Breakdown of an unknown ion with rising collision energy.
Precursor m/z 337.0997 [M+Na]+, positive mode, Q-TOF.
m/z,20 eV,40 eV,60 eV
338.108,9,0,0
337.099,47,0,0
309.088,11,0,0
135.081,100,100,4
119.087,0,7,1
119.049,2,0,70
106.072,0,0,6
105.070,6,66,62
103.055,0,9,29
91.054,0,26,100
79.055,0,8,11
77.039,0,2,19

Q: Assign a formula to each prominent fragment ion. 91.054 C7H7+. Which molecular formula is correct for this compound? C14H19FN2O3S. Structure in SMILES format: CCC(=O)N1CCN(S(=O)(=O)Cc2cccc(F)c2)CC1. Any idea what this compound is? 1-{4-[(3-fluorophenyl)methanesulfonyl]piperazin-1-yl}propan-1-one.
